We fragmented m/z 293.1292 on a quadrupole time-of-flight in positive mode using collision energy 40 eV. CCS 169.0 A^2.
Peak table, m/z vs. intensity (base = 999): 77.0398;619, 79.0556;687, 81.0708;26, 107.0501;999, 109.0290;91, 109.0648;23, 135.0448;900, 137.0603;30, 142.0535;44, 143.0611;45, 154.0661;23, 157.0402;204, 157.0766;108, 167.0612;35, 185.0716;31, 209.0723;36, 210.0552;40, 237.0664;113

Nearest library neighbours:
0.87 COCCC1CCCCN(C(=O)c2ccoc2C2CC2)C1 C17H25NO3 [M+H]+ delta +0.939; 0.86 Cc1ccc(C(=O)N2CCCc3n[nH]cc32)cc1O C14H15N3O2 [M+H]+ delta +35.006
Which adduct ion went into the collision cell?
[M+H]+
Formula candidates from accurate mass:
C12H21ClF4O (+0.7 ppm), C10H18ClFN6O (+1.6 ppm), C18H16N2O2 (+2.6 ppm); 30 CHNOPSFCl formulas within 10 ppm
Determine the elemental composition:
C18H16N2O2
Hydrogen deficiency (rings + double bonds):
12
Output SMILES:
N#Cc1cccc2c1CCCN2C(=O)c1ccoc1C1CC1
